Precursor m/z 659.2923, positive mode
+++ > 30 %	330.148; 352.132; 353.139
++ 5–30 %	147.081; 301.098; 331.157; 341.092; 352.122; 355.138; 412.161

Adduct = [2M+H]+
Formula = C19H20FNO3
Smiles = COc1ccc(F)cc1C(=O)N1CCC(c2ccccc2OC)C1
Instrument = Bruker timsTOF Pro 2
Collision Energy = 40 eV
Ccs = 249.1
